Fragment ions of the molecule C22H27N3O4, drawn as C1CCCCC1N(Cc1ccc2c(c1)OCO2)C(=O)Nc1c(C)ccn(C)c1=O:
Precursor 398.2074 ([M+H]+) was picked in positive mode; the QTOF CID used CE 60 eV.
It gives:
• 135.0446,1.00 C8H7O2+
• 165.0663,0.33 C8H9N2O2+
• 137.0715,0.17 C7H9N2O+
• 109.0766,0.14 C6H9N2+
• 77.0386,0.12 C6H5+
• 105.0338,0.06 C7H5O+
• 79.0542,0.06 C6H7+
• 110.0603,0.03 C6H8NO+
• 82.0650,0.02 C5H8N+
Ion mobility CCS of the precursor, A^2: 196.2
